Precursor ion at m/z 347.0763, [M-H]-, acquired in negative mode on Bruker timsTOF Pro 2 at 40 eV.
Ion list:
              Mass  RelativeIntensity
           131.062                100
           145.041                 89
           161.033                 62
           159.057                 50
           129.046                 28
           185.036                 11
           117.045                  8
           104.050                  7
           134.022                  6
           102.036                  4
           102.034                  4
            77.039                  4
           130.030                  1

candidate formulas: C16H11F3N4O2 (+0.5 ppm), C11H25O6PS2 (+1.6 ppm), C12H20Cl2F2N2O3 (+4.8 ppm), C22H9FN4 (+7.0 ppm), C11H18F2O10 (-9.3 ppm); 112 CHNOPSFCl formulas within 10 ppm
formula: C16H11F3N4O2
fragments: 161.033 C6H4F3N2-; 145.041 C8H5N2O-; 131.062 C8H7N2-
name: 2-(2-oxo-1,2-dihydroquinoxalin-1-yl)-N-[4-(trifluoromethyl)pyridin-2-yl]acetamide
smiles: O=C(Cn1c(=O)cnc2ccccc21)Nc1cc(C(F)(F)F)ccn1
